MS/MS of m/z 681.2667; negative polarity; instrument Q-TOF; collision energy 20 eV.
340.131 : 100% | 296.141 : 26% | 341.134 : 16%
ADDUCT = [2M-H]-
NEUTRAL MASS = 341.1376
FORMULA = C18H19N3O4
FRAGMENTS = 340.131 C18H18N3O4-, 296.141 C17H18N3O2-
SMILES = O=C(NC(C(=O)O)c1ccc2c(c1)CCO2)c1n[nH]c2c1CCCC2
